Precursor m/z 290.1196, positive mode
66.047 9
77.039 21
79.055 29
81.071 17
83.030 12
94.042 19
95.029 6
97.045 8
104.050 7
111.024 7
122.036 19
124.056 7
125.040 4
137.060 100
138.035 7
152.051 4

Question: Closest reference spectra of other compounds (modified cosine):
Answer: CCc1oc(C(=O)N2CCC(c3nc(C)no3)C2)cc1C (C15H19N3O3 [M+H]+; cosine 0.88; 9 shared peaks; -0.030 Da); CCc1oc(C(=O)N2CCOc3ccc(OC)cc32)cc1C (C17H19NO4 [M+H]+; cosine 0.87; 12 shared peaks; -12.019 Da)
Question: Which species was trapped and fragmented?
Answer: [M+H]+
Question: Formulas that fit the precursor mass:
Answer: C16H16FNO3 (+3.1 ppm), C14H13F2N5 (-5.5 ppm), C19H15NO2 (+7.1 ppm), C9H13F2N7O2 (+8.5 ppm), C11H19N3O4S (+9.3 ppm); 28 CHNOPSFCl formulas within 10 ppm
Question: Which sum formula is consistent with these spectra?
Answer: C16H16FNO3
Question: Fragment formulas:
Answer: 137.060 C8H9O2+, 122.036 C7H6O2+, 97.045 C6H6F+, 94.042 C6H6O+, 83.030 C5H4F+, 81.071 C6H9+, 79.055 C6H7+, 66.047 C5H6+
Question: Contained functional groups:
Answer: amide; benzene ring; furan; aryl fluoride
Question: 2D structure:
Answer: CCc1cc(C)c(C(=O)N2CCOc3ccc(F)cc32)o1
Question: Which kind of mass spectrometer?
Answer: Bruker timsTOF Pro 2
Question: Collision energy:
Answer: 60 eV
Question: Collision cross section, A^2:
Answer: 163.0
